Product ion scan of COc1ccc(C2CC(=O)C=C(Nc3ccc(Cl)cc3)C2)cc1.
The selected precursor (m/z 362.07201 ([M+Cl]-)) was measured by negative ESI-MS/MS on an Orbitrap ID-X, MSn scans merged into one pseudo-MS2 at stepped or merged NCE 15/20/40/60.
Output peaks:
strong: 282.06903	310.06394	326.09534. medium: 117.03468	119.05046	133.06601	157.06595	159.04523	164.02746	204.02231	268.05346	311.07209.
